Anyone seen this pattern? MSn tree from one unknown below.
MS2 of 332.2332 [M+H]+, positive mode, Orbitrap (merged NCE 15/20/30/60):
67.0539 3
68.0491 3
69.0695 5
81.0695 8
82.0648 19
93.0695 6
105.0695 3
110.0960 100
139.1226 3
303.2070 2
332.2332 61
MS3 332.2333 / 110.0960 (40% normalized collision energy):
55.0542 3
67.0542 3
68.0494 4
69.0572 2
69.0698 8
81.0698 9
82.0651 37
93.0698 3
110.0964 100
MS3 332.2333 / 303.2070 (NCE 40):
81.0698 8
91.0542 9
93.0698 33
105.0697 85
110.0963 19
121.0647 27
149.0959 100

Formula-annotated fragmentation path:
C19H30N3O2+, minus C12H18N2O2 gives C7H12N+
C19H30N3O2+, minus CH3N gives C18H27N2O2+
Give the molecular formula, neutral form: C19H29N3O2. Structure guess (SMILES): C1CC(NCC(=O)NCc2ccc(COCC)cc2)C2(CCC2)N1.
